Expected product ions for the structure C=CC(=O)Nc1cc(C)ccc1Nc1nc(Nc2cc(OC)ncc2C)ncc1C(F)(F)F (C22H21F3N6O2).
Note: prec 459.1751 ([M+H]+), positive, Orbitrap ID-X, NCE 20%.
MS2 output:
peak_mz: 164.081, 365.151, 427.150, 459.175
RelativeIntensity: 3, 2, 10, 100
annotation: -, -, C21H18F3N6O+, C22H22F3N6O2+
